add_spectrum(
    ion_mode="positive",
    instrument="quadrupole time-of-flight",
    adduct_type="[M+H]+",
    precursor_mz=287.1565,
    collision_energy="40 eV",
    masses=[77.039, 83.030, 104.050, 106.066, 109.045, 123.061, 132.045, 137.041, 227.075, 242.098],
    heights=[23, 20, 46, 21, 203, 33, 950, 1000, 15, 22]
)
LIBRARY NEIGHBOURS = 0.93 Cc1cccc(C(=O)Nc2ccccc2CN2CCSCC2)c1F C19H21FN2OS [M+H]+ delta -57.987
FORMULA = C17H19FN2O
DIAGNOSTIC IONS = 109.045 = fluorobenzyl, 77.039 = phenyl
RDBE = 9
SMILES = CCNCc1ccccc1NC(=O)c1ccc(F)c(C)c1
